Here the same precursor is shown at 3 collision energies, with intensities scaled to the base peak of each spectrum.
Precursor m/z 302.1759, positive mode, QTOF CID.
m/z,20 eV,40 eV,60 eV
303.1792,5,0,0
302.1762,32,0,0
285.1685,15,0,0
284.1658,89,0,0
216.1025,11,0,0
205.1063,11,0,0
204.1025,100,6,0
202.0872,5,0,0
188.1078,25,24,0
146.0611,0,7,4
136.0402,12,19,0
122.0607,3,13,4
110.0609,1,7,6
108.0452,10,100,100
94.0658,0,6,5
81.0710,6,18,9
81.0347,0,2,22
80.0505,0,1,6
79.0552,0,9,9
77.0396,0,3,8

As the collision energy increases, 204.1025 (C12H14NO2+) gives way to 108.0452 (C6H6NO+) as the dominant ion.
adduct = [M+H]+
fragments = 284.1658 C18H22NO2+; 216.1025 C13H14NO2+; 204.1025 C12H14NO2+; 188.1078 C12H14NO+; 136.0402 C7H6NO2+; 122.0607 C7H8NO+; 108.0452 C6H6NO+; 81.0710 C6H9+
formula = C18H23NO3
smiles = O=C(Nc1ccc(OC2CCCCC2O)cc1)C1CC=CC1
name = N-(4-{[(1R,2R)-2-hydroxycyclohexyl]oxy}phenyl)cyclopent-3-ene-1-carboxamide
